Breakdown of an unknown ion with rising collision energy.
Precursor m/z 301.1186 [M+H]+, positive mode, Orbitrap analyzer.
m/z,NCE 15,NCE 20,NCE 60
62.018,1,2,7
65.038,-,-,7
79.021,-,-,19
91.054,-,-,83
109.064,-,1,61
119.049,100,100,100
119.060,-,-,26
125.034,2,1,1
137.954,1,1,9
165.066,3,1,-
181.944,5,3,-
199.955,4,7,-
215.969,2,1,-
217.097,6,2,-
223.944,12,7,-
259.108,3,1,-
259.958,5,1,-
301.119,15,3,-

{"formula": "C16H16N2O4", "smiles": "N(NC(=O)c1cccc(C)c1)=C(C)c1c(O)cc(C)oc1=O"}
